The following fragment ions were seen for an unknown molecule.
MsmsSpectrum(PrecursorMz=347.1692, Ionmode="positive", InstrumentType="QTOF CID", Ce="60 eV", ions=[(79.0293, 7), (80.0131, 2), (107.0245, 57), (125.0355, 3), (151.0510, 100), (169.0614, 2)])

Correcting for [M+H]+, the parent compound comes out at 347.1692 - 1.0073 = 346.1619 Da.
Formula: C15H21F3N4O2, +0.8 ppm, RDBE 6 (one of 57 candidates at 10 ppm).
Fragment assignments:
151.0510 C7H7N2O2+, loss of C8H15F3N2
107.0245 C5H3N2O+, loss of C10H19F3N2O
79.0293 C4H3N2+, loss of C11H19F3N2O2
What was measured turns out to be CC1CN(C(=O)c2cn3c(n2)COCC3)CC(C)N1CC(F)(F)F, i.e. C15H21F3N4O2.
A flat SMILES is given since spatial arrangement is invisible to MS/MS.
